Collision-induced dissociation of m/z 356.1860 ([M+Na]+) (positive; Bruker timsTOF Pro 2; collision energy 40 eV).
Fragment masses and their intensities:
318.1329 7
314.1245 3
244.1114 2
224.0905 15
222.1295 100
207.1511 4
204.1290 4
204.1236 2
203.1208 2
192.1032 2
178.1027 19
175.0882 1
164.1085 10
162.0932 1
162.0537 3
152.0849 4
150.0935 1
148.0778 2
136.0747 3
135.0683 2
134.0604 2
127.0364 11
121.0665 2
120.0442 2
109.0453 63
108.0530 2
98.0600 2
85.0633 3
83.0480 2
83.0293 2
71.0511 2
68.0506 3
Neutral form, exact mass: 333.1965
For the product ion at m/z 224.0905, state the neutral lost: C7H13FO
Predicted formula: C17H24FN5O
Note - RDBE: 8
Can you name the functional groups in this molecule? tertiary amine, benzene ring, aryl fluoride
What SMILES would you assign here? c1(CN(Cc2cccc(F)c2)CC2CCCO2)nnnn1C(C)C
